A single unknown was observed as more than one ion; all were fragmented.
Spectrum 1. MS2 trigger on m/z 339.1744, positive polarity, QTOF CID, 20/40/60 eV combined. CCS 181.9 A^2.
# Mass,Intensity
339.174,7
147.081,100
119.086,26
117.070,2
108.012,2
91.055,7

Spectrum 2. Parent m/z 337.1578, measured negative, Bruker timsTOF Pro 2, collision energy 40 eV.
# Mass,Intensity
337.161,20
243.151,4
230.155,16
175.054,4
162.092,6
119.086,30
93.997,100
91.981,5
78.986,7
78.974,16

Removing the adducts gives 338.1671 from 339.1744 as [M+H]+; 338.1651 from 337.1578 as [M-H]-.
formula: C17H26N2O3S
fragments: from the [M+H]+ precursor, 147.081 C10H11O+, 119.086 C9H11+
smiles: Cc1cc(C)c(C(=O)N2CCC(CNS(C)(=O)=O)CC2)c(C)c1
name: N-{[1-(2,4,6-trimethylbenzoyl)piperidin-4-yl]methyl}methanesulfonamide
